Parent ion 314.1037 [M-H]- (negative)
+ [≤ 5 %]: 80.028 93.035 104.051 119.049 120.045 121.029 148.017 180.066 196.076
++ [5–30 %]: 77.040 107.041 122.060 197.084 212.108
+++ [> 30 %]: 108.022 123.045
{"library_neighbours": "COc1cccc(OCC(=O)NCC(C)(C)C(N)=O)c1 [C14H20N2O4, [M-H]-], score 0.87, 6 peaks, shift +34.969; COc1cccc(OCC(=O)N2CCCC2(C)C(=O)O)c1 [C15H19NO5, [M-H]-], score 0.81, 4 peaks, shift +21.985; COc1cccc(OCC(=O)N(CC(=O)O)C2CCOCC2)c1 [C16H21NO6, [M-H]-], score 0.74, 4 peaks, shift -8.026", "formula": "C17H17NO5", "fragments": "123.045 C7H7O2-; 122.060 C7H8NO-; 108.022 C6H4O2-", "smiles": "C(=O)(COc1cccc(OC)c1)NCc1cccc(C(=O)O)c1", "name": "3-{[2-(3-methoxyphenoxy)acetamido]methyl}benzoic acid", "instrument": "Bruker timsTOF Pro 2", "collision_energy": "40 eV", "ccs": "173.4"}
